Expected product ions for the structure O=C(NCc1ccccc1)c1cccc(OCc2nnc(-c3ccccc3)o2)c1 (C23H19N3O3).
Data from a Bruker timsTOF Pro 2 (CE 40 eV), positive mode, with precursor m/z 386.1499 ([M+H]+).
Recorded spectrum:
Tall (> 30 %) at m/z 91.055 [C7H7+] / 105.034 [C7H5O+].
Medium (5–30 %) at m/z 77.039 [C6H5+] / 103.055 / 160.064 [C9H8N2O+] / 279.077 [C16H11N2O3+].
Short (≤ 5 %) at m/z 120.046 [C7H6NO+] / 148.041 [C8H6NO2+] / 159.056 [C9H7N2O+] / 161.025 / 165.071 / 223.086 / 251.082 [C15H11N2O2+].
